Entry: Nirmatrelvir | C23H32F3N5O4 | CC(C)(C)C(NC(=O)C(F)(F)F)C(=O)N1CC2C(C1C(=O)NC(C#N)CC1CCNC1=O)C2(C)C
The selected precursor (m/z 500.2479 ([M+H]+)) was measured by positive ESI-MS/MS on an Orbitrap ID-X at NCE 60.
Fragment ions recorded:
	68.0491  100 "C4H6N+"
	110.0960  73 "C7H12N+"
	69.0695  14 "C5H9+"
	182.0784  5 "C7H11F3NO+"
	81.0695  4 "C6H9+"
	100.1118  4 "C6H14N+"
	58.0649  3 "C3H8N+"
	114.0157  3 "C2H3F3NO+"
	109.0644  2 "C7H9O+"
	110.0597  2 "C6H8NO+"
	95.0727  2
